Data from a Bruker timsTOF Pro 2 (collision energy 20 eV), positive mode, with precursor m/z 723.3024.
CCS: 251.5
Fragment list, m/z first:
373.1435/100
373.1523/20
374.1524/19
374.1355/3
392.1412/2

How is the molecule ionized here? [2M+Na]+. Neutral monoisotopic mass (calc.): 350.1554. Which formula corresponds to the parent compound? C17H20F2N4O2.
